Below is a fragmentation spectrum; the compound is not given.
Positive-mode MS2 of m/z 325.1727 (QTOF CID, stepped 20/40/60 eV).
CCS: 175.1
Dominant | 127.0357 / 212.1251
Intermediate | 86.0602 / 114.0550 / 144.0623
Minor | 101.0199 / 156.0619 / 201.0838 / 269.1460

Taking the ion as [M+H]+, the neutral mass is 325.1727 - 1.0073 = 324.1654 Da.
Exam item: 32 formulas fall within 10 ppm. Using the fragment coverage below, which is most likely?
C12H28N4O2S2 +0.2 ppm, 90%
C17H22F2N2O2 +1.5 ppm, 98%
C11H24N4O7 +2.9 ppm, 91%
C10H19F3N8O +6.3 ppm, 94%
C17H22F2N2O2 is favoured by the fragmentation data (+1.5 ppm; RDBE 7).
Fragment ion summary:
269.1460 C14H19F2N2O+, loss of C3H4O
212.1251 C12H16F2N+, loss of C5H7NO2
201.0838 C9H11F2N2O+, loss of C8H12O
144.0623 C7H8F2N+, loss of C10H15NO2
127.0357 C7H5F2+, loss of C10H18N2O2
114.0550 C5H8NO2+, loss of C12H15F2N
86.0602 C4H8NO+, loss of C13H15F2NO
Structural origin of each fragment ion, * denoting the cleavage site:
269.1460 *NCC(=O)N(Cc1cc(F)ccc1F)C1CCCC1
212.1251 *N(Cc1cc(F)ccc1F)C1CCCC1
201.0838 *NCC(=O)N(*)Cc1cc(F)ccc1F
144.0623 *N(*)Cc1cc(F)ccc1F
Best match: CCC(=O)NCC(=O)N(Cc1cc(F)ccc1F)C1CCCC1 [C17H22F2N2O2]
